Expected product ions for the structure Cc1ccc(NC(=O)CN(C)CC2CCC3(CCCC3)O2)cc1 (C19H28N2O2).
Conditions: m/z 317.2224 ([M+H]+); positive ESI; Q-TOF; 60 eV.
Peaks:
Intense	77.0395 79.0551 91.0547 93.0703 95.0862 120.0812
Moderate	67.0554 70.0661 81.0708 82.0659 84.0818 88.0764 94.0670 96.0811 100.0763 105.0705 108.0812 121.1017 131.0733 182.1555
